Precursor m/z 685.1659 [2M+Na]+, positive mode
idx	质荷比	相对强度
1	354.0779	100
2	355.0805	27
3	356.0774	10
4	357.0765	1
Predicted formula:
C17H17NO4S
Which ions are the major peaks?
354.0779 C17H17NNaO4S+
Instrument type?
Bruker timsTOF Pro 2
Collision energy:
stepped 20/40/60 eV
Collision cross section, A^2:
245.8
